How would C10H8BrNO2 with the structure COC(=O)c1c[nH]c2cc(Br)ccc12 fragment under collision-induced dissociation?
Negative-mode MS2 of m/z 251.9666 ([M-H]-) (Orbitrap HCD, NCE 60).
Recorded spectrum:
strong (>30%): 78.9182
medium (5-30%): 192.9523
weak (<5%): 219.9393 251.9656
